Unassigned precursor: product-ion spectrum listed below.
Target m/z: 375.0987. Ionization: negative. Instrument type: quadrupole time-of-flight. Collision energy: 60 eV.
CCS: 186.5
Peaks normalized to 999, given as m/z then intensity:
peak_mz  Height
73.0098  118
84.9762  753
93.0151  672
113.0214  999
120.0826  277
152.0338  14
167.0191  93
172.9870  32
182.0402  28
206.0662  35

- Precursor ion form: [M-H]-
- Formula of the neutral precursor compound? C19H18F2N2O2S
- Tentative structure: Cc1ccc(NC(=O)C2CSCN2C(=O)c2cc(F)cc(F)c2)c(C)c1
